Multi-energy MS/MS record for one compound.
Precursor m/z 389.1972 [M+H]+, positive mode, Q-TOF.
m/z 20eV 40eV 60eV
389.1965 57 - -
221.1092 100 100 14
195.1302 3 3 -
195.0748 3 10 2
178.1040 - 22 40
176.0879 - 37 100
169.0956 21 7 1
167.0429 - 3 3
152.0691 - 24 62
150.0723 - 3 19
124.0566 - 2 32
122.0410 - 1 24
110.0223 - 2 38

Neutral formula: C18H24F4N4O. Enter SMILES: O=C(NCC1CCN(c2ccc(F)cc2)C1)NC1CCN(CC(F)(F)F)C1.
